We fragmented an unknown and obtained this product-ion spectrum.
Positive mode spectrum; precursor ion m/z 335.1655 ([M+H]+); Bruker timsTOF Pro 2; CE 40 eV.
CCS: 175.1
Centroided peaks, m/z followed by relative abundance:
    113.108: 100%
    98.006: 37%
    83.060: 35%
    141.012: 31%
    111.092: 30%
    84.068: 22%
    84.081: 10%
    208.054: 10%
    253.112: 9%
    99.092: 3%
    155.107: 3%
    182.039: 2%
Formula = C15H22N6OS
Smiles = CCN1CCN(C(=O)NCc2cscn2)CC1c1nccn1C
Name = 4-ethyl-3-(1-methyl-1H-imidazol-2-yl)-N-[(1,3-thiazol-4-yl)methyl]piperazine-1-carboxamide
